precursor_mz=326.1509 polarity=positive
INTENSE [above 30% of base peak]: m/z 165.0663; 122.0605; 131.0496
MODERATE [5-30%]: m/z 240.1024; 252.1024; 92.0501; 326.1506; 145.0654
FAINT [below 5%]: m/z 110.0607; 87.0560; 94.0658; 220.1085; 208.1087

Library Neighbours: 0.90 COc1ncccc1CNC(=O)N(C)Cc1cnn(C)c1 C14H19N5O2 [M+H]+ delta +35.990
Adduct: [M+H]+
Formula: C18H19N3O3
Fragments: 165.0663 C8H9N2O2+; 145.0654 C10H9O+; 131.0496 C9H7O+; 122.0605 C7H8NO+; 110.0607 C6H8NO+; 94.0658 C6H8N+; 92.0501 C6H6N+; 87.0560 C3H7N2O+
Smiles: COc1ncccc1CNC(=O)N(C)Cc1cc2ccccc2o1
Instrument: Bruker timsTOF Pro 2
Collision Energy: 20 eV
Ccs: 175.5
